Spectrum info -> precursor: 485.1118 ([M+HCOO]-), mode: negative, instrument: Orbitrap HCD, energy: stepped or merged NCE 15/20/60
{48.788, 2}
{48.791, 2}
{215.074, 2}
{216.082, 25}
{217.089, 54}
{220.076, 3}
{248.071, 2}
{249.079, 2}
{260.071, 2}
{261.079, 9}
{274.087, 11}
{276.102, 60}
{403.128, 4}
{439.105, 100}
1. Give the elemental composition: C23H21ClN2O5
2. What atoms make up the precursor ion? C24H22ClN2O7-
3. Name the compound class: Alkaloids and derivatives / Harmala alkaloids
4. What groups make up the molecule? ester, amide, methoxy, benzene ring, indole
5. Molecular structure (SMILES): COC(=O)c1ccc(C2c3[nH]c4ccccc4c3CC(C(=O)OC)N2C(=O)CCl)cc1
6. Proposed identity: RSL3
